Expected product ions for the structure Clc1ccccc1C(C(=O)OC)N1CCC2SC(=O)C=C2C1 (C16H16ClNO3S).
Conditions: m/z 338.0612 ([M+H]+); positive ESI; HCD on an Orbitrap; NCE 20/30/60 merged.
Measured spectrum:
**Short** 95.049 [C6H7O+] / 109.065 [C7H9O+] / 212.048 [C10H11ClNO2+] / 278.041 [C14H13ClNOS+] / 292.074 [C15H15ClNO3+]
**Medium** 91.054 [C7H7+] / 105.033 [C7H5O+] / 125.015 [C7H6Cl+] / 338.062 [C16H17ClNO3S+]
**Tall** 155.026 [C8H8ClO+] / 183.021 [C9H8ClO2+]
